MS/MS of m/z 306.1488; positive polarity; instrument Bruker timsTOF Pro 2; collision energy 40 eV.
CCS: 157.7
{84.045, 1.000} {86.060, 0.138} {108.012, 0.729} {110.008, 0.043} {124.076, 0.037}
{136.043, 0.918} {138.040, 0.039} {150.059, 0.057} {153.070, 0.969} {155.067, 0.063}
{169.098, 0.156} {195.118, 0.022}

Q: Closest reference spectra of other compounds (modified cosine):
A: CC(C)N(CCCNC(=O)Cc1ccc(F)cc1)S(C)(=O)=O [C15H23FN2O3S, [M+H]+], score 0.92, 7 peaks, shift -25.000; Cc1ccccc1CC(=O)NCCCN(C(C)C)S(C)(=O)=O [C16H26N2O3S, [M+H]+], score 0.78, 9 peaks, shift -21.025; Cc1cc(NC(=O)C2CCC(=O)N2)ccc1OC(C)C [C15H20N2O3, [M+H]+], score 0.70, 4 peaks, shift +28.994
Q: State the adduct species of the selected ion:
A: [M+H]+
Q: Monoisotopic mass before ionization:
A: 305.1409
Q: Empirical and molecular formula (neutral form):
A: C12H23N3O4S
Q: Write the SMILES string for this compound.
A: CC(C)N(CCCNC(=O)C1CCC(=O)N1)S(C)(=O)=O
Q: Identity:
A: 5-oxo-N-{3-[N-(propan-2-yl)methanesulfonamido]propyl}pyrrolidine-2-carboxamide
